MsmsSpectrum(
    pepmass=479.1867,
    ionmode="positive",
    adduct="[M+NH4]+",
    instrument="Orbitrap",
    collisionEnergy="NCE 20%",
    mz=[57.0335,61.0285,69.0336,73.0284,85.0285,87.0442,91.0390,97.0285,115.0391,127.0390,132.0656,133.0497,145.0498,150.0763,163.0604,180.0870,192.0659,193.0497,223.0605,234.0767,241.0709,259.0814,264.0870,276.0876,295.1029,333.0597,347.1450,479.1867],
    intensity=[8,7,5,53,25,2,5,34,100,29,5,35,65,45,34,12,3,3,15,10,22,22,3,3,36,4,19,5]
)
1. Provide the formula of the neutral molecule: C19H27NO12
2. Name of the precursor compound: Thalictricoside
3. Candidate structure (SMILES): O=[N+]([O-])CCc1ccc(OC2OC(COC3OCC(O)C(O)C3O)C(O)C(O)C2O)cc1
